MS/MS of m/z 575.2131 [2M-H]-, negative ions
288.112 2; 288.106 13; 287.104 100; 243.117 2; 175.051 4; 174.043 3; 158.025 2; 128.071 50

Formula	C15H16N2O4
Fragments	287.104 C15H15N2O4-; 175.051 C9H7N2O2-; 128.071 C6H10NO2-
Rdbe	9
Smiles	CC1(C(=O)O)CCN(C(=O)Cc2noc3ccccc23)C1
Instrument	Bruker timsTOF Pro 2
Collision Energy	20/40/60 eV combined
Ccs	228.4
